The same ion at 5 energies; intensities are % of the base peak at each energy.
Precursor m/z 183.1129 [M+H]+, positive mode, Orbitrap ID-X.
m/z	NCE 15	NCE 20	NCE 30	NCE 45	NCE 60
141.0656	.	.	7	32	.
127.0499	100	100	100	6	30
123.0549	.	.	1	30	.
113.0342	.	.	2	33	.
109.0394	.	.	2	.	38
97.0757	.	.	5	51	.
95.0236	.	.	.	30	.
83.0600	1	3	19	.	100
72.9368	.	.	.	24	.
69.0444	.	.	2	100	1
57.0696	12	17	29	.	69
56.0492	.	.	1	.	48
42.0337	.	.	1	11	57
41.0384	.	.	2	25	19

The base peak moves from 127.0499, C5H7N2O2+, at the lowest energy to 83.0600, C4H7N2+, at the highest.
{"fragments": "127.0499 C5H7N2O2+, 123.0549 C6H7N2O+, 113.0342 C4H5N2O2+, 109.0394 C5H5N2O+, 95.0236 C4H3N2O+, 83.0600 C4H7N2+, 69.0444 C3H5N2+, 57.0696 C4H9+", "formula": "C9H14N2O2", "smiles": "Cc1nn(C(C)(C)C)cc1C(=O)O"}
